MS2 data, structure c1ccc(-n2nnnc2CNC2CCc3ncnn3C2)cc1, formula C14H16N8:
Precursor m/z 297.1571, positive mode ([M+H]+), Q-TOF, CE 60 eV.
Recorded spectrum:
(65.040;0.05), (68.050;0.19), (70.039;0.05), (77.039;0.58), (78.033;0.28), (82.039;0.08), (82.065;0.10), (91.041;0.03), (92.051;0.06), (95.060;0.11), (96.055;0.24), (104.050;0.20), (108.057;0.07), (119.061;0.22), (120.056;0.27), (122.071;1.00), (123.079;0.04), (131.061;0.19), (133.063;0.03)
Collision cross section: 168.5
